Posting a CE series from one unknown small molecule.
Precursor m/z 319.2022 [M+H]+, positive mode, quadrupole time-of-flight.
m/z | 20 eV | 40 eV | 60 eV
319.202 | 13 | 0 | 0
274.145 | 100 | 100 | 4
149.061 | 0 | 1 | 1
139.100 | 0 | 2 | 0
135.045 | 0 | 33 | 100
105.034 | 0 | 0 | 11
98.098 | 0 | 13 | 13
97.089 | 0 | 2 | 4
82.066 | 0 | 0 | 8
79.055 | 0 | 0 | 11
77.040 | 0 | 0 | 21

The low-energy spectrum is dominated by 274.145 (C16H20NO3+), the high-energy spectrum by 135.045 (C8H7O2+).
{"fragments": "274.145 C16H20NO3+; 135.045 C8H7O2+; 105.034 C7H5O+; 98.098 C6H12N+; 79.055 C6H7+; 77.040 C6H5+", "formula": "C18H26N2O3", "smiles": "CN(C)CC1CCCCN1C(=O)CCc1cccc2c1OCO2"}
